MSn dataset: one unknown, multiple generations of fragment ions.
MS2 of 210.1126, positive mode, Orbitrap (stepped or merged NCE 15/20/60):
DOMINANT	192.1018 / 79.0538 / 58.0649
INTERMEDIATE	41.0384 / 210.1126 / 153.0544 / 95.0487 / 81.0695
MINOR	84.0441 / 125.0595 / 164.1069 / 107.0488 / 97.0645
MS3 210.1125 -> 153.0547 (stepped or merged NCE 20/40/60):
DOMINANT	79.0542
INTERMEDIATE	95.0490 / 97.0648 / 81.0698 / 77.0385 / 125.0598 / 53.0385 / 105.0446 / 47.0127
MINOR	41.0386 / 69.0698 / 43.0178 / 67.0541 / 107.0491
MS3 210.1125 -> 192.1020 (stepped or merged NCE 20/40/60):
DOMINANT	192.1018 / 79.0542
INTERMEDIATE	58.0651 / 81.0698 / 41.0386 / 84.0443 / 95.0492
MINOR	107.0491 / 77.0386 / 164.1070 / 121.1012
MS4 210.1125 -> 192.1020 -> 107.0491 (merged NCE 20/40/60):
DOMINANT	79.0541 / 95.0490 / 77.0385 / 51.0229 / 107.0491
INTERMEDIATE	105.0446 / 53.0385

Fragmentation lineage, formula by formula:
C11H16NO3+ -(C3H7N)-> C8H9O3+
C11H16NO3+ -(H2O)-> C11H14NO2+ -(C4H7NO)-> C7H7O+
Precursor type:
[M+H]+
Molecular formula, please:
C11H15NO3
Structure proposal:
O=C(O)C1CC=CCC1C(=O)NC1CC1
